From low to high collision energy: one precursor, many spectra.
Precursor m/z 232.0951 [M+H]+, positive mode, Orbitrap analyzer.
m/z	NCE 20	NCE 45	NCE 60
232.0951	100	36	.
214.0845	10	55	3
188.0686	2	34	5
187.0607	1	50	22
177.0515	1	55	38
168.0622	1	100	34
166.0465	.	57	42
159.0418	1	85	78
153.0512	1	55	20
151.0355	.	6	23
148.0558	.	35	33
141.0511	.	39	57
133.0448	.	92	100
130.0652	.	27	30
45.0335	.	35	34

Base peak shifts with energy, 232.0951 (C11H13F3NO+) first, then 133.0448 (C9H6F+) at the top of the ramp.
{"fragments": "214.0845 C11H11F3N+, 188.0686 C9H9F3N+, 187.0607 C9H8F3N+, 177.0515 C11H7F2+, 168.0622 C9H8F2N+, 166.0465 C9H6F2N+, 159.0418 C8H6F3+, 153.0512 C9H7F2+", "formula": "C11H12F3NO", "class": "Oxazinanes / Morpholines", "smiles": "FC(F)(F)c1cccc(C2CNCCO2)c1", "name": "Flumexadol"}
